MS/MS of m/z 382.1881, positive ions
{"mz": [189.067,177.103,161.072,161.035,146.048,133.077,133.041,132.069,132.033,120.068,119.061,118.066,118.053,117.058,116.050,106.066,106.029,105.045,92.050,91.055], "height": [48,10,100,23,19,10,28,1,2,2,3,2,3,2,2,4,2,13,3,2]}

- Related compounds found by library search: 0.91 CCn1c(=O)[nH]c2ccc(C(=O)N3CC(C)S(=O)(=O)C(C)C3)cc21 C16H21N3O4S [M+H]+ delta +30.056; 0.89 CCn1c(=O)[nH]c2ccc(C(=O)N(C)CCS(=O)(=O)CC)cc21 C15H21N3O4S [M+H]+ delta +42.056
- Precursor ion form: [M+H]+
- What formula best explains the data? C20H23N5O3
- Assign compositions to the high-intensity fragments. 189.067 C10H9N2O2+; 161.072 C9H9N2O+; 133.041 C7H5N2O+
- Groups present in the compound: amide, benzene ring, pyridine, morpholine, imidazole
- Which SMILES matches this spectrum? CCn1c(=O)[nH]c2ccc(C(=O)NCc3cccc(N4CCOCC4)n3)cc21
- MS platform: Bruker timsTOF Pro 2
- Energy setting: 60 eV
- Collision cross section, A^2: 197.9
